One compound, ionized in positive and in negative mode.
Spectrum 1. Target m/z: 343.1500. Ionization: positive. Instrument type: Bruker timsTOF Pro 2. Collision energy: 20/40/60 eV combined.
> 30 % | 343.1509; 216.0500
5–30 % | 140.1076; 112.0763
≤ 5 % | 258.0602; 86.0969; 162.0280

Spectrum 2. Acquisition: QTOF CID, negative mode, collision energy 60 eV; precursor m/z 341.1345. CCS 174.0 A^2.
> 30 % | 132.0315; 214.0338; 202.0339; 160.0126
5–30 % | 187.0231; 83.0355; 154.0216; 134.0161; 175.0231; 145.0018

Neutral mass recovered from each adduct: 342.1427 from 343.1500 as [M+H]+, 342.1418 from 341.1345 as [M-H]-.
Molecular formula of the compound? C14H17F3N6O. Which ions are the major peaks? from the [M+H]+ precursor, 258.0602 C9H7F3N5O+, 216.0500 C7H5F3N5+, 140.1076 C8H14NO+, 112.0763 C6H10NO+. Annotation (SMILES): O=C(CCNc1cc(C(F)(F)F)nc2ncnn12)N1CCCCC1.
